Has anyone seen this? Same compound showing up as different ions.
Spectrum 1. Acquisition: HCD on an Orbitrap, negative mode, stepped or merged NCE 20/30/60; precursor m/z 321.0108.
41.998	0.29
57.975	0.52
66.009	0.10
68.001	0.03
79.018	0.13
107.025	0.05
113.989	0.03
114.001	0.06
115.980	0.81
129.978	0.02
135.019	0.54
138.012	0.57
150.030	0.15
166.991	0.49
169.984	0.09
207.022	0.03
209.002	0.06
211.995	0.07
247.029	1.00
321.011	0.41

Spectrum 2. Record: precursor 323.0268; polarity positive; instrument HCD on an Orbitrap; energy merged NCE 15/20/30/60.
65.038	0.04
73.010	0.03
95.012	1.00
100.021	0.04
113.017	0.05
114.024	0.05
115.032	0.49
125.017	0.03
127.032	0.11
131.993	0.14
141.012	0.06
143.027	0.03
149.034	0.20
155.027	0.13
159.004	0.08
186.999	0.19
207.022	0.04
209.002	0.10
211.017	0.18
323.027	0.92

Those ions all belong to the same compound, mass 322.0181 from 321.0108 as [M-H]-, 322.0195 from 323.0268 as [M+H]+.
Formula	C12H10N4O3S2
Fragments	from the [M+H]+ precursor, 211.017 C8H7N2O3S+; 186.999 C6H7N2OS2+; 155.027 C6H7N2OS+; 127.032 C5H7N2S+; 115.032 C4H7N2S+
Smiles	Cc1csc(NC(=O)CSc2nnc(-c3ccco3)o2)n1
